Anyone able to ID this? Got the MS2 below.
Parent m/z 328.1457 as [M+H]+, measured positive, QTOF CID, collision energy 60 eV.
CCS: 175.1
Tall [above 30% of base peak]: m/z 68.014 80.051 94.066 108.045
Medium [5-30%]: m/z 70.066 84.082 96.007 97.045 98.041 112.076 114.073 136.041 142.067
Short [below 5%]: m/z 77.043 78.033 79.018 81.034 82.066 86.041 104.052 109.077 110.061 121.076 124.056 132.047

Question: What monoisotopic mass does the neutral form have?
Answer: 327.1394
Question: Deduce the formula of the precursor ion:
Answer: C15H20F2N3O3+
Question: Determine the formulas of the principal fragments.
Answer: 114.073 C6H9FN+; 96.007 C4H2NO2+; 84.082 C5H10N+; 70.066 C4H8N+; 68.014 C3H2NO+
Question: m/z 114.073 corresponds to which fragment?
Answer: C6H9FN+
Question: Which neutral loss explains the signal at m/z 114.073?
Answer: C9H11FN2O3
Question: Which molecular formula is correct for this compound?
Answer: C15H19F2N3O3
Question: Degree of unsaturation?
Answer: 7
Question: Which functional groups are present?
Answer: amide
Question: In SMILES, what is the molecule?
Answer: CN(C(=O)c1conc1C1CC1)C1CC(NC(=O)C(C)(F)F)C1
Question: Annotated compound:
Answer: 3-cyclopropyl-N-[3-(2,2-difluoropropanamido)cyclobutyl]-N-methyl-1,2-oxazole-4-carboxamide
